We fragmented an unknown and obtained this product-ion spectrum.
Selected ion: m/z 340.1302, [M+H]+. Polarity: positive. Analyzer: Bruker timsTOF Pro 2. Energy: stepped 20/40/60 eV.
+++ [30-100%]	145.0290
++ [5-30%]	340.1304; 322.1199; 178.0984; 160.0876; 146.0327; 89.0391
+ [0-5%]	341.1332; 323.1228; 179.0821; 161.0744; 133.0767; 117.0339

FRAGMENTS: 322.1199 C18H16N3O3+; 178.0984 C9H12N3O+; 160.0876 C9H10N3+; 145.0290 C9H5O2+; 89.0391 C7H5+
NEUTRAL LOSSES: H2O (water) to 322.1199
FORMULA: C18H17N3O4
GROUPS: carboxylic acid, amide, benzene ring, piperidine, furan, pyrazole
SMILES: O=C(O)c1cn[nH]c1C1CCCCN1C(=O)c1coc2ccccc12
